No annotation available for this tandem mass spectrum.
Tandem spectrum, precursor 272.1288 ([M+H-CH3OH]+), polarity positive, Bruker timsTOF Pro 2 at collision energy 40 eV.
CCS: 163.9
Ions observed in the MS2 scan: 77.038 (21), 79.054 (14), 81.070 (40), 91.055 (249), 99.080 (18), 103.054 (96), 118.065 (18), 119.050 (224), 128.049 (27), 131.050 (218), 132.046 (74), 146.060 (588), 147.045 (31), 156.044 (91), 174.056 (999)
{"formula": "C17H21NO4", "smiles": "COCc1c(C(=O)NC2(C)CCOCC2)oc2ccccc12", "name": "3-(methoxymethyl)-N-(4-methyloxan-4-yl)-1-benzofuran-2-carboxamide"}
